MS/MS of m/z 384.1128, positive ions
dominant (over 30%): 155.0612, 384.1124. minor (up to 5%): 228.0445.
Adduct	[M+H]+
Formula	C18H17N5O3S
Fragments	155.0612 C10H7N2+
Groups	nitrile, sulfonamide, pyridine, pyrimidine
Smiles	n12ccccc1c(C#N)c(Cn1cnc3c(c1=O)CCN(S(C)(=O)=O)C3)c2
Instrument	Bruker timsTOF Pro 2
Collision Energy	20 eV
Ccs	190.2
